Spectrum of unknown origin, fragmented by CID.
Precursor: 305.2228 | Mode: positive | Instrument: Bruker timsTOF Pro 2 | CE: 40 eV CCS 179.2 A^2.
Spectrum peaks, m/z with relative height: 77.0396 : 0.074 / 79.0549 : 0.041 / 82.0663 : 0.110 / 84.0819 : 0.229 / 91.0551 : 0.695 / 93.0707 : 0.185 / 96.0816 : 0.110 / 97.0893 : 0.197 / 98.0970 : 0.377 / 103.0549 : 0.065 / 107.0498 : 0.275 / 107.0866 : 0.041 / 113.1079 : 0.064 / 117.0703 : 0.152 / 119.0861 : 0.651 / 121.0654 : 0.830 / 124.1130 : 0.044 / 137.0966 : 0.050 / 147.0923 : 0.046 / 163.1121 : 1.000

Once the [M+H]+ adduct is accounted for, M = 305.2228 - 1.0073 = 304.2155 Da.
Candidates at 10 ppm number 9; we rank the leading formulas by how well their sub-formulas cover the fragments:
C18H28N2O2 +1.5 ppm, 100%
C13H29ClN6 +4.3 ppm, 43%
C11H25FN8O +6.5 ppm, 29%
C11H28N8S -0.8 ppm, 27%
Formula C18H28N2O2 matches the most product ion signal (+1.5 ppm, 6 rings plus double bonds).
The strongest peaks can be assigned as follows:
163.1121 C11H15O+, loss of C7H14N2O
121.0654 C8H9O+, loss of C10H20N2O
119.0861 C9H11+, loss of C9H18N2O2
98.0970 C6H12N+, loss of C12H17NO2
91.0551 C7H7+, loss of C11H22N2O2; benzyl/tropylium
Candidate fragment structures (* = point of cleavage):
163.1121 *C(C)Oc1cccc(C(C)C)c1
119.0861 *c1cccc(C(C)C)c1
The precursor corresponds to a C18H28N2O2 species with structure CC(Oc1cccc(C(C)C)c1)C(=O)N1CCC(N)CC1C.
